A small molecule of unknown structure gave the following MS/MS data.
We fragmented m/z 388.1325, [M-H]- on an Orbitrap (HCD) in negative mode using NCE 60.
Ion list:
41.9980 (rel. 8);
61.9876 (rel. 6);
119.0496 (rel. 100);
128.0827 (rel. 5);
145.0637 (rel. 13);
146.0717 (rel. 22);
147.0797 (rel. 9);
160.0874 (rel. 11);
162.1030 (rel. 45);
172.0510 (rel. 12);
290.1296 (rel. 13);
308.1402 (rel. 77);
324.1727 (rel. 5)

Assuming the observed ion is [M-H]-, M is 388.1325 + 1.0073 = 389.1398 Da.
formula_candidates=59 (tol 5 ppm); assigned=C19H23N3O4S; error=-3.0 ppm; rdbe=10
Main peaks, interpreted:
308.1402 C18H18N3O2-, loss of CH4O2S
290.1296 C18H16N3O-, loss of CH6O3S
162.1030 C9H12N3-, loss of C10H10O4S
160.0874 C9H10N3-, loss of C10H12O4S
119.0496 C8H7O-, loss of C11H15N3O3S
Conclusion: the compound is COc1ccc(CCC(=O)Nc2cc3c(cc2C)N(C)S(=O)(=O)N3C)cc1, formula C19H23N3O4S.
